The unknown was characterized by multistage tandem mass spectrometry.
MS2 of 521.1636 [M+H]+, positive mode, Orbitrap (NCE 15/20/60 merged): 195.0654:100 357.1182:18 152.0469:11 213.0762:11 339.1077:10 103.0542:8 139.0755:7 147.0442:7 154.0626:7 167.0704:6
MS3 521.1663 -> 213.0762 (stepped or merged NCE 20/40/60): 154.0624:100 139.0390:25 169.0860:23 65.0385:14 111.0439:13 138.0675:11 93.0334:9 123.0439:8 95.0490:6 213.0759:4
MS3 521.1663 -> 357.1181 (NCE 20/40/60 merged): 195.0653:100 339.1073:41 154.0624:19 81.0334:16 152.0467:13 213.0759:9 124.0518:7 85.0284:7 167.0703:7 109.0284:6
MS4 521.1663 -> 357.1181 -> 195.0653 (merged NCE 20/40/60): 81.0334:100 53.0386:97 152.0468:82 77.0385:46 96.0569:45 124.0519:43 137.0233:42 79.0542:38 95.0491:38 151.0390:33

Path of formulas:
C25H29O12+ -(C15H16O7)-> C10H13O5+
C25H29O12+ -(C9H8O3)-> C16H21O9+ -(C6H10O5)-> C10H11O4+
{"formula": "C25H28O12", "class": "Tannins / Hydrolyzable tannins", "smiles": "c1(OC)cc(C(=O)OCC2OC(Oc3ccccc3C=CC(=O)O)C(O)C(O)C2O)cc(OC)c1OC"}
